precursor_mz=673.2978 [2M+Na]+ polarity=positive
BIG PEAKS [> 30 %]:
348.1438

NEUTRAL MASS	325.1539
FORMULA	C17H19N5O2
INSTRUMENT	Bruker timsTOF Pro 2
COLLISION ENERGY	40 eV
CCS	272.9
